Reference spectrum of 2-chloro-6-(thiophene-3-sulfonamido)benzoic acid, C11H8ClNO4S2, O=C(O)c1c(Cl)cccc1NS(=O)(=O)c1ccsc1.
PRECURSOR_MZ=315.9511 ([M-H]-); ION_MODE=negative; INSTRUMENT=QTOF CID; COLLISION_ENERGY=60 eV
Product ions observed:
80.9806	47	C4HS-
82.9961	89	C4H3S-
88.0183	15	C6H2N-
89.0274	13	C6H3N-
96.9986	20
114.0355	14
125.0036	100
126.0125	67	C6H5ClN-
140.0500	22
146.9583	49	C4H3O2S2-
171.0161	26
176.0270	14
Collision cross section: 159.7
